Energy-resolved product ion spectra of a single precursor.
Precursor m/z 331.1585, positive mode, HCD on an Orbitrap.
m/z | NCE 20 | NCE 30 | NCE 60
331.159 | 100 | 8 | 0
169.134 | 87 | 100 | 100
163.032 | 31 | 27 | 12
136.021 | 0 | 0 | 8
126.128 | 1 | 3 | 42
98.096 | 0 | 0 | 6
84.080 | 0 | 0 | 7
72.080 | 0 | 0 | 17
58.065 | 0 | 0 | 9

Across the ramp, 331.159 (C17H23N4OS+) is the base peak at the low end and 169.134 (C9H17N2O+) at the high end.
Q: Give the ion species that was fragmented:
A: [M+H]+
Q: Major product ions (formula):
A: 169.134 C9H17N2O+, 163.032 C8H7N2S+, 126.128 C8H16N+, 72.080 C4H10N+
Q: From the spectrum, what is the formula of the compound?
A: C17H22N4OS
Q: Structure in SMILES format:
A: c1(-c2ccccc2)nsc(C(=O)NCC2CCN(CC)CC2)n1
